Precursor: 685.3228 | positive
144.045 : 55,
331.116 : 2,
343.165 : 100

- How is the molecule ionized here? [2M+H]+
- Theoretical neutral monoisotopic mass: 342.1580
- Formula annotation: C19H22N2O4
- Identify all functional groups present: carboxylic acid; amide; benzene ring; indole; piperidine
- Translate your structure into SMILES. O=C(O)C1CCOC1C1CCN(C(=O)c2ccc3[nH]ccc3c2)CC1
- Instrument: Bruker timsTOF Pro 2
- Energy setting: 20/40/60 eV combined
- Collision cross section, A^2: 251.6
